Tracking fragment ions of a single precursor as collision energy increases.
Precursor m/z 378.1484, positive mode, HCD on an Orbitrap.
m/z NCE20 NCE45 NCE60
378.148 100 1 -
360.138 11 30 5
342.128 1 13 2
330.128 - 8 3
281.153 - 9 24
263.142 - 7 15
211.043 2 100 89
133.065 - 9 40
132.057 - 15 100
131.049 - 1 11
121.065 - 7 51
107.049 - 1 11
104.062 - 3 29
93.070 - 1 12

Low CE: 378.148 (C18H24N3O4S+) most intense. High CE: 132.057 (C9H8O+) most intense.
adduct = [M+H]+
formula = C18H23N3O4S
smiles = CCc1ccc(S(C)(=O)=O)cc1C(=O)Nc1cc(C2CCOCC2)[nH]n1
